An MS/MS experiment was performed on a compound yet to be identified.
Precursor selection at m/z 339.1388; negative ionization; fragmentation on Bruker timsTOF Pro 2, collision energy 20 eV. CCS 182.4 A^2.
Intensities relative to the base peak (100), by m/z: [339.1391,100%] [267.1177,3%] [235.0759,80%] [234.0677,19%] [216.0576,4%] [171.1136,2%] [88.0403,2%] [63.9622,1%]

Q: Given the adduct [M-H]-, what is the neutral mass? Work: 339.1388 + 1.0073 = 340.1461 Da.
57 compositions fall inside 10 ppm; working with C16H24N2O4S (+1.2 ppm; RDBE 6).
Reading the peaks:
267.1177 C13H19N2O2S-, loss of C3H4O2
235.0759 C8H15N2O4S-, loss of C8H8
234.0677 C8H14N2O4S-, loss of C8H9
216.0576 C8H12N2O3S-, loss of C8H11O
Verdict: COCC(=O)N1CCC(NS(=O)(=O)Cc2ccccc2C)CC1 (formula C16H24N2O4S).
